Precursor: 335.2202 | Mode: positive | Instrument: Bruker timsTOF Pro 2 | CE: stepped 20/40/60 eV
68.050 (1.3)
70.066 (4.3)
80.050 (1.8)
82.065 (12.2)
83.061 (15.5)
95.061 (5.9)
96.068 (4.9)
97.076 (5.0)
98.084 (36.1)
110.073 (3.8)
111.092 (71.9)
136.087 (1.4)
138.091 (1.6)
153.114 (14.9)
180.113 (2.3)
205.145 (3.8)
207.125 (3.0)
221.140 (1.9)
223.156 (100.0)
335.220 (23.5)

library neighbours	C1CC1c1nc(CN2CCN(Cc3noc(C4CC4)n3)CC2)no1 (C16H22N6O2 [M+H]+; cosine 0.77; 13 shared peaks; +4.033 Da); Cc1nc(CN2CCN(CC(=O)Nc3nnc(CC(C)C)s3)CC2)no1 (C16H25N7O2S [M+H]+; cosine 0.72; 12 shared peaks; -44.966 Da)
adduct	[M+H]+
formula	C16H26N6O2
fragments	223.156 C11H19N4O+; 153.114 C7H13N4+; 111.092 C6H11N2+; 98.084 C5H10N2+; 83.061 C4H7N2+
groups	tertiary amine, piperazine
smiles	CCCc1nc(CN2CCN(Cc3noc(CCC)n3)CC2)no1
